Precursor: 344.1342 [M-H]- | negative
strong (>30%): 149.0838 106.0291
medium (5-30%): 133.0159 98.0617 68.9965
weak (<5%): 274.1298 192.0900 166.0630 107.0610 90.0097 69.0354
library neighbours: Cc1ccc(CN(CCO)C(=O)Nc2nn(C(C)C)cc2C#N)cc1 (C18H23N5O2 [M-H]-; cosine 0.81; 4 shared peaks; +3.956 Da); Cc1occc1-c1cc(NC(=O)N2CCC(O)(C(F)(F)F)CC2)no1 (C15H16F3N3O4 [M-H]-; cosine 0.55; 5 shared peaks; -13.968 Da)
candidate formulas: C14H18F3N5O2 (+0.6 ppm), C19H23NO3S (+4.7 ppm), C14H27ClF2NO2P (-6.2 ppm); 56 CHNOPSFCl formulas within 10 ppm
formula: C14H18F3N5O2
fragments: 149.0838 C7H9N4-, 133.0159 C5HN4O-, 106.0291 C6H4NO-, 98.0617 C5H8NO-, 68.9965 CF3-
groups: alcohol, nitrile, urea, piperidine, pyrazole, trifluoromethyl
smiles: C1CN(C(=O)Nc2nn(C(C)C)cc2C#N)CCC1(O)C(F)(F)F
name: N-[4-cyano-1-(propan-2-yl)-1H-pyrazol-3-yl]-4-hydroxy-4-(trifluoromethyl)piperidine-1-carboxamide
instrument: Bruker timsTOF Pro 2
collision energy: 40 eV
ccs: 182.6
